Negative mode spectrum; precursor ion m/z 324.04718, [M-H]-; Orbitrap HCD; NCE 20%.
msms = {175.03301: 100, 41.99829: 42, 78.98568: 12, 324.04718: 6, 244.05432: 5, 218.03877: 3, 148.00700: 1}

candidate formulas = C14H8FN7S (-0.4 ppm), C8H7F4N7O3 (-0.6 ppm), C13H15N3O3S2 (-3.2 ppm), C16H9ClFN5 (+4.3 ppm); 42 CHNOPSFCl formulas within 5 ppm
formula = C13H15N3O3S2
fragments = 244.05432 C12H10N3OS-; 175.03301 C9H7N2S-; 78.98568 CH3O2S-; 41.99829 CNO-
groups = sulfone; urea; benzene ring
smiles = CS(=O)(=O)CCNC(=O)Nc1cc(-c2ccccc2)ns1
